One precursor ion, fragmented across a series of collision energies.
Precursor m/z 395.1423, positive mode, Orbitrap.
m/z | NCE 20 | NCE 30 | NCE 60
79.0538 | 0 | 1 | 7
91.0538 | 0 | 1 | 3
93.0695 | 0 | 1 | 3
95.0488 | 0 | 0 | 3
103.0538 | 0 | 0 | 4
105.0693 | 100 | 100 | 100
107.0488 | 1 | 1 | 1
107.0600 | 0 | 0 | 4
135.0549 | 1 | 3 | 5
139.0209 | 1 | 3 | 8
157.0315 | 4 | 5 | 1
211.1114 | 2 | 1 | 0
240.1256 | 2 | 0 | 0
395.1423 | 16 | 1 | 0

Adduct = [M+H]+
Formula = C22H22N2O3S
Smiles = Cc1ccc(COc2cccc(C=NNS(=O)(=O)c3ccc(C)cc3)c2)cc1
